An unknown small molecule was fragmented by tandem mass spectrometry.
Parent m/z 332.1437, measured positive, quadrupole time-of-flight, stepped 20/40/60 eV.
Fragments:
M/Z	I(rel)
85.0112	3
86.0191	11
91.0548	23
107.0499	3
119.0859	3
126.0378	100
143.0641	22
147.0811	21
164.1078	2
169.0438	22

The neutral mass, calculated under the [M+H]+ assumption, is 332.1437 - 1.0073 = 331.1364 Da.
Of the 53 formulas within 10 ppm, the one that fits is C17H21N3O2S (+2.9 ppm, RDBE 9).
My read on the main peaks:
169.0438 C7H9N2OS+, loss of C10H13NO
147.0811 C10H11O+, loss of C7H11N3OS
143.0641 C6H11N2S+, loss of C11H11NO2
126.0378 C6H8NS+, loss of C11H14N2O2
119.0859 C9H11+, loss of C8H11N3O2S
107.0499 C7H7O+, loss of C10H15N3OS
91.0548 C7H7+, loss of C10H15N3O2S; benzyl/tropylium
The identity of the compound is C=CCOc1ccccc1CNC(=O)NCc1nc(C)c(C)s1, formula C17H21N3O2S.
